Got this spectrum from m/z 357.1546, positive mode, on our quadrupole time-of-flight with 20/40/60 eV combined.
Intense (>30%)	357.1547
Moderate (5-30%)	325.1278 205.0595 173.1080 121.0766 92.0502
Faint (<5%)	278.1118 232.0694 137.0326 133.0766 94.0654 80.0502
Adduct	[M+H]+
Precursor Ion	C16H20F3N4O2+
Formula	C16H19F3N4O2
Groups	methoxy, tertiary amine, pyridine, piperidine, trifluoromethyl
Smiles	COC1(c2nc(CC(F)(F)F)no2)CCN(Cc2ccccn2)CC1
